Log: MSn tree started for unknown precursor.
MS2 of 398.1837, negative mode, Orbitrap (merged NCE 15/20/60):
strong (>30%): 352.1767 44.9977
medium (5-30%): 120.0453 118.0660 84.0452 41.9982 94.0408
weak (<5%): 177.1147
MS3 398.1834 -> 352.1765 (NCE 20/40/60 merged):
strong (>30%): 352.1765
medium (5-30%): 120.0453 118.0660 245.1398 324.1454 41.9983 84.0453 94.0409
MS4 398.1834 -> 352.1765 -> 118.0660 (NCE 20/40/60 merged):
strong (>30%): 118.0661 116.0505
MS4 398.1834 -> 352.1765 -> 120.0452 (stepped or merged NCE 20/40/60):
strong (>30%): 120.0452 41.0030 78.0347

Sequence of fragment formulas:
C20H24N5O4- -(CH2O2)-> C19H22N5O2- -(C11H14N4O2)-> C8H8N-
C20H24N5O4- -(CH2O2)-> C19H22N5O2- -(C12H16N4O)-> C7H6NO-
- What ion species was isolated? [M+HCOO]-
- Formula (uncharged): C19H23N5O2
- Elucidated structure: C1(C(=O)NC2CCCN(c3cccnn3)C2)CCOC1c1cccnc1
